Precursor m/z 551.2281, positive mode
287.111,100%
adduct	[2M+Na]+
formula	C10H15F3N4O
instrument	Bruker timsTOF Pro 2
collision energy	stepped 20/40/60 eV
ccs	235.2
